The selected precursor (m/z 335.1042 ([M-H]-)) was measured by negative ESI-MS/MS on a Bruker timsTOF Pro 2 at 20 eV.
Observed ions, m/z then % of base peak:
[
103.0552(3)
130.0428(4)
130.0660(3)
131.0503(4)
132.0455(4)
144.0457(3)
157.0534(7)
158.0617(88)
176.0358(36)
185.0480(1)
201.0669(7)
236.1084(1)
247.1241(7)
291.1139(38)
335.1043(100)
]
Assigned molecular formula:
C19H16N2O4
In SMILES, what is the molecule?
OC(=O)c1cccc(NC(=O)Cc2cc(-c3ccccc3)on2)c1C
